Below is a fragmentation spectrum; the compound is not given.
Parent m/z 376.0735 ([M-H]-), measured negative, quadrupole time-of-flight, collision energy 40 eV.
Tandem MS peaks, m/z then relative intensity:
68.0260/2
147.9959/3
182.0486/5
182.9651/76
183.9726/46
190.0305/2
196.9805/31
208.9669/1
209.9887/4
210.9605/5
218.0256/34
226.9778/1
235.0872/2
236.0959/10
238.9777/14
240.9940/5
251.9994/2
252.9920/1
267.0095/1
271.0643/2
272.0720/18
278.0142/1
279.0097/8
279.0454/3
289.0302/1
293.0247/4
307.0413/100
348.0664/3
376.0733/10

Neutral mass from [M-H]-: 376.0735 + 1.0073 = 377.0808 Da.
Note: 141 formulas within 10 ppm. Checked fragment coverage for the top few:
C16H17ClN5O2P -0.2 ppm, 100%
C17H17Cl2N5O -0.6 ppm, 100%
C11H14F2N7O4P -1.4 ppm, 99%
Parsimony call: C17H17Cl2N5O (-0.6 ppm, RDBE 11) beats C16H17ClN5O2P, which covers the fragments equally but needs more heteroatom kinds.
Peak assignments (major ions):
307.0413 C15H13Cl2N2O-, loss of C2H3N3
293.0247 C14H11Cl2N2O-, loss of C3H5N3
279.0097 C13H9Cl2N2O-, loss of C4H7N3
240.9940 C10H7Cl2N2O-, loss of C7H9N3
238.9777 C10H5Cl2N2O-, loss of C7H11N3
183.9726 C8H4Cl2N-, loss of C9H12N4O
182.9651 C8H3Cl2N-, loss of C9H13N4O
147.9959 C8H3ClN-, loss of C9H13ClN4O
Bond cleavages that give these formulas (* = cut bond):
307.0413 *CC1CCCN(C(=O)c2cc3c(Cl)c(Cl)ccc3[nH]2)C1
293.0247 *C1CCCN(C(=O)c2cc3c(Cl)c(Cl)ccc3[nH]2)C1
279.0097 *CCCN(C*)C(=O)c1cc2c(Cl)c(Cl)ccc2[nH]1
183.9726 *c1cc2c(Cl)c(Cl)ccc2[nH]1
The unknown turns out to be 4,5-dichloro-2-{3-[(1H-1,2,3-triazol-1-yl)methyl]piperidine-1-carbonyl}-1H-indole; its formula is C17H17Cl2N5O and its SMILES is O=C(c1cc2c(Cl)c(Cl)ccc2[nH]1)N1CCCC(Cn2ccnn2)C1.
Isomers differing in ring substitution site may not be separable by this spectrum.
